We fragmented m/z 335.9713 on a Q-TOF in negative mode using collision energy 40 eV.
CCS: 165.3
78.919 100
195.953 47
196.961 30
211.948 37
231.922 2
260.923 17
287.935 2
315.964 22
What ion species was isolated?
[M-H]-
Elemental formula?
C11H13BrFNO3S
Name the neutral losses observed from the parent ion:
FH (hydrogen fluoride) to 315.964
Write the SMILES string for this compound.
O=S(=O)(NCCCF)c1cc(Br)cc2c1OCC2
